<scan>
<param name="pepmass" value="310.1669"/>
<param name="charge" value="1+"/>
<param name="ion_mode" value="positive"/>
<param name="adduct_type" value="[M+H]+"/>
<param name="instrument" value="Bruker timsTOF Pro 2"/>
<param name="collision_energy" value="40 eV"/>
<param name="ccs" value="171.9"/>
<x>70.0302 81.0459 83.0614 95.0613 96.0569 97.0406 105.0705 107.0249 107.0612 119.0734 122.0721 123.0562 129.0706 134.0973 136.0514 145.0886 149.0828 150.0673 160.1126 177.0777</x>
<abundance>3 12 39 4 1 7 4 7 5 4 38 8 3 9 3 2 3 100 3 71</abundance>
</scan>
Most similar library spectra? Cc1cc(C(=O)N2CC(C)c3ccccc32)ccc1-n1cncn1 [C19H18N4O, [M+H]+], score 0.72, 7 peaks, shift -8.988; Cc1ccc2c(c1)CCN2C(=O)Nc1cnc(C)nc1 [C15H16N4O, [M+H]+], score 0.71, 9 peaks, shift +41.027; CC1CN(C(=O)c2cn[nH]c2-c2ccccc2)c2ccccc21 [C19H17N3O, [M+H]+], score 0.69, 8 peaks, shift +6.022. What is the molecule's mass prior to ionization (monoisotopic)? 309.1590. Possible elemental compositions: C17H19N5O (+2.1 ppm), C9H23N7O3S (+4.3 ppm), C13H27NO5S (-4.4 ppm), C12H19F4N5 (+6.4 ppm), C14H23N5OS (-8.8 ppm); 22 CHNOPSFCl formulas within 10 ppm. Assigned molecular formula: C17H19N5O. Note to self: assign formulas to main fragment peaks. 177.0777 C8H9N4O+; 134.0973 C9H12N+; 119.0734 C8H9N+; 105.0705 C8H9+; 83.0614 C4H7N2+. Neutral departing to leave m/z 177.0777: C9H11N. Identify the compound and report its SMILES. Cc1noc2ncnc(N3CCN(C)CC3c3ccccc3)c12.
